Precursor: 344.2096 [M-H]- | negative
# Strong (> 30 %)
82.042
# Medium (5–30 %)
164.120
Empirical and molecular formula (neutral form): C18H27N5O2
Ion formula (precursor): C18H26N5O2-
Canonical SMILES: Cc1noc(C)c1CC(C)NC(=O)Nc1ccnn1C1CCCCC1
MS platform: Bruker timsTOF Pro 2
Energy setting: 40 eV
Collision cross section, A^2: 191.1
